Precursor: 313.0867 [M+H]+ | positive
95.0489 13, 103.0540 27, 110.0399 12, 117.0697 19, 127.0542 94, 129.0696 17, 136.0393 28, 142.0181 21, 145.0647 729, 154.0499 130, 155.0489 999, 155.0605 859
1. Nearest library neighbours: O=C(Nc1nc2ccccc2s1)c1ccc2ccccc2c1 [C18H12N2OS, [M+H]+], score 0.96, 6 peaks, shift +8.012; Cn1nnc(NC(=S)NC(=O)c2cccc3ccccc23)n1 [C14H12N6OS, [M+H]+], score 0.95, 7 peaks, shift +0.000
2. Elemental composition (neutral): C14H12N6OS
3. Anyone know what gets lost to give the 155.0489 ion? C3H6N6S
4. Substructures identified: amide; benzene ring
5. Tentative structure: c1cccc2cc(C(=O)NC(=S)Nc3nnn(C)n3)ccc12
6. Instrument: Orbitrap ID-X
7. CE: 60% (normalized)
